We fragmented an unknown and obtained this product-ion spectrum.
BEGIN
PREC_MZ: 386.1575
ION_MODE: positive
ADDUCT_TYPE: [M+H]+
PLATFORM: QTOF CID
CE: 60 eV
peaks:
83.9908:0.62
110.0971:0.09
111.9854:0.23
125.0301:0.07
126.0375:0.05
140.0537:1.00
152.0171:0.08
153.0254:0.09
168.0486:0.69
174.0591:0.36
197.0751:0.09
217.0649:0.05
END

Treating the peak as [M+H]+ leaves a neutral of 386.1575 - 1.0073 = 385.1502 Da.
Even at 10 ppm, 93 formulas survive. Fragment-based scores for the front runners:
C17H25ClFN5S -0.3 ppm, 100%
C15H21F2N7OS +1.5 ppm, 100%
C17H27N3O3S2 +2.2 ppm, 100%
Fragment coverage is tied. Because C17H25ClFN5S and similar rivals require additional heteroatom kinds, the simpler C17H27N3O3S2 is chosen (+2.2 ppm; RDBE 6).
Interpreting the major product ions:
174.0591 C7H12NO2S+, loss of C10H16N2OS
168.0486 C8H10NOS+, loss of C9H18N2O2S
140.0537 C7H10NS+, loss of C10H18N2O3S
111.9854 C4H2NOS+, loss of C13H26N2O2S
83.9908 C3H2NS+, loss of C14H26N2O3S
Fragments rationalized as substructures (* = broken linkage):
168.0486 *C(=O)c1cnc(C(C)(C)C)s1
140.0537 *c1cnc(C(C)(C)C)s1
111.9854 *C(=O)c1cnc(*)s1
83.9908 *c1cnc(*)s1
Taken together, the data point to CC(C)(C)c1ncc(C(=O)N2CCC(N3CCS(=O)(=O)CC3)CC2)s1 (C17H27N3O3S2).
Caveat: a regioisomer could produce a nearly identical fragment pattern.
